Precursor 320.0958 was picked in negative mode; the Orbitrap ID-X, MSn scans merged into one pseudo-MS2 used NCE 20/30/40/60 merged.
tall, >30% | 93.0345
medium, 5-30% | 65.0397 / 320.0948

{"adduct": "[M-H]-", "formula": "C16H19NO4S", "precursor_ion": "C16H18NO4S-", "rdbe": "8", "smiles": "COc1ccc(C)cc1NS(=O)(=O)CCOc1ccccc1"}
